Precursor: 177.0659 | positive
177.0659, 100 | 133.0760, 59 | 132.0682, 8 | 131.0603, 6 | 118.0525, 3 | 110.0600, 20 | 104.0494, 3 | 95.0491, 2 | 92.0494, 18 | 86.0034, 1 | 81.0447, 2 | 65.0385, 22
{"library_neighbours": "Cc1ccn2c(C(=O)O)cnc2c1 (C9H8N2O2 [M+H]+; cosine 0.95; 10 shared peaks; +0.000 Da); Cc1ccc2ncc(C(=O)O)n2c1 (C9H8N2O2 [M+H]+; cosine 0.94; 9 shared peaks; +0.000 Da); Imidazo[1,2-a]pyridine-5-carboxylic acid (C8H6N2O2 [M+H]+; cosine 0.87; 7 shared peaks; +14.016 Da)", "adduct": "[M+H]+", "candidate_formulas": "C9H8N2O2 (+0.3 ppm)", "formula": "C9H8N2O2", "precursor_ion": "C9H9N2O2+", "groups": "carboxylic acid; pyridine; imidazole", "name": "5-Methylimidazo[1,2-a]pyridine-3-carboxylic acid", "smiles": "n1cc(C(=O)O)n2c(C)cccc12", "instrument": "Orbitrap ID-X, MSn scans merged into one pseudo-MS2", "collision_energy": "stepped or merged NCE 20/40/45/60"}
